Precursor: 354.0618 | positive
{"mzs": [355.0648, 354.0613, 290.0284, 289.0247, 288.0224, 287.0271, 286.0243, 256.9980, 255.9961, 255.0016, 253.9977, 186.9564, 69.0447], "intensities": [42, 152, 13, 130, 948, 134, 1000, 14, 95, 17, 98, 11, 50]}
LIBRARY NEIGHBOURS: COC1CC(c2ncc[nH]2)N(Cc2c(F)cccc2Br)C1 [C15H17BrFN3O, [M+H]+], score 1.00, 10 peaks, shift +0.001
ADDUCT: [M+H]+
FORMULA: C15H17BrFN3O
FRAGMENTS: 286.0243 C12H14BrFNO+, 253.9977 C11H10BrFN+, 69.0447 C3H5N2+
SMILES: COC1CC(c2ncc[nH]2)N(Cc2cccc(F)c2Br)C1
INSTRUMENT: Bruker timsTOF Pro 2
COLLISION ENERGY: 20 eV
CCS: 167.7
